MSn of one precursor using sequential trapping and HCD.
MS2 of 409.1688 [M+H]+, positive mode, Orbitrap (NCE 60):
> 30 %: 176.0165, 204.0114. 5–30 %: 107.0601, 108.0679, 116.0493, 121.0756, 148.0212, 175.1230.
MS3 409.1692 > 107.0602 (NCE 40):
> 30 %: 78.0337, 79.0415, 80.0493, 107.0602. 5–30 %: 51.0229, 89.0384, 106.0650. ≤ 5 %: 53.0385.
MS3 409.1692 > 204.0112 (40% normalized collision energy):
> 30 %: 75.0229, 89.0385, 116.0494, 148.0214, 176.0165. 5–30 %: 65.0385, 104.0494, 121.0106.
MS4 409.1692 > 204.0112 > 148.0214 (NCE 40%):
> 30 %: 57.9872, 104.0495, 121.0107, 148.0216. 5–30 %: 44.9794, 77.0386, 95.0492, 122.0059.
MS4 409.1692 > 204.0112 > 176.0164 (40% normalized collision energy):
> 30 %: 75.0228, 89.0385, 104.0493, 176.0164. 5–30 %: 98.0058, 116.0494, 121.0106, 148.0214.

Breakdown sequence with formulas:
C22H25N4O2S+ -(C16H18N2O2S)-> C6H7N2+
C22H25N4O2S+ -(C12H19N3)-> C10H6NO2S+ -(C2O2)-> C8H6NS+
C22H25N4O2S+ -(C12H19N3)-> C10H6NO2S+ -(CO)-> C9H6NOS+
Give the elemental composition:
C22H24N4O2S
What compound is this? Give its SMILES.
CN(CC1CCN(c2ccncc2)CC1)C(=O)c1cccc(Oc2nccs2)c1
